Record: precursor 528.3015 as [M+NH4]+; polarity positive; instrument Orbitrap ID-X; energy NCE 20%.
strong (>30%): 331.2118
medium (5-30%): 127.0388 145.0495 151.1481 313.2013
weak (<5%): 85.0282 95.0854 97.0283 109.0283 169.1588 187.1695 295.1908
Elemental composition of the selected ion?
C23H46NO12+
Formula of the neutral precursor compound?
C23H42O12
Notes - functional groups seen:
ester, alcohol, glycoside, long alkyl chain
Enter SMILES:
CC(C)CCCCCCCC(=O)OCC1OC(OC2OC(CO)C(O)C(O)C2O)C(O)C(O)C1O
